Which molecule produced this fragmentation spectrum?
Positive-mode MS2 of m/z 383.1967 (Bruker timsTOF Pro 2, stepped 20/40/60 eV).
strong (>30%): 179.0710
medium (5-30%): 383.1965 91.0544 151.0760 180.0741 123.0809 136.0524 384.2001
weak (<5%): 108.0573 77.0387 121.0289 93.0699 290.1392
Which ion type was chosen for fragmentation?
[M+H]+
Candidate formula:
C22H26N2O4
Proposed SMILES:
COc1cc(C(=O)N2CCC(C(=O)Nc3ccccc3)CC2)cc(OC)c1C
